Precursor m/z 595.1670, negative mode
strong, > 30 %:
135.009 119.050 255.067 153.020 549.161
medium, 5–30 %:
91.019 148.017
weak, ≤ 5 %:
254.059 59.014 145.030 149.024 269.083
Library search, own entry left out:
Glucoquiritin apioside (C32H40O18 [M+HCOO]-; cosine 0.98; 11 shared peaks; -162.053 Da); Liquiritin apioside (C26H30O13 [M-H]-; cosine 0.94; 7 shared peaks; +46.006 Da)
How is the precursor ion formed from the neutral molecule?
[M+HCOO]-
Suggest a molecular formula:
C26H30O13
Label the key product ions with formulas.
549.161 C26H29O13-; 255.067 C15H11O4-; 153.020 C7H5O4-; 135.009 C7H3O3-; 119.050 C8H7O-
Superclass/class:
Flavonoids
Biosynthetic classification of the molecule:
Shikimates and Phenylpropanoids; Flavonoids
Elucidated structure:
O=C(C=Cc1ccc(OC2OC(CO)C(O)C(O)C2OC2OCC(O)(CO)C2O)cc1)c1ccc(O)cc1O
Which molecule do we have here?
Isoliquiritin apioside
Instrument:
Orbitrap ID-X
Energy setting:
NCE 15/20/60 merged
